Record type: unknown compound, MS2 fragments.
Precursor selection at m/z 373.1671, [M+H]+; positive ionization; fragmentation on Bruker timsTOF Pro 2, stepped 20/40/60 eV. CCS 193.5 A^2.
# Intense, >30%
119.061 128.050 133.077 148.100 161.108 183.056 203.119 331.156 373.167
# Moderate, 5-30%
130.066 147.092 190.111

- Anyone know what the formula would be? C22H20N4O2
- Proposed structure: n1cc(-c2ccc(C#N)cc2)oc1CN1CCCN(C(C)=O)c2ccccc21
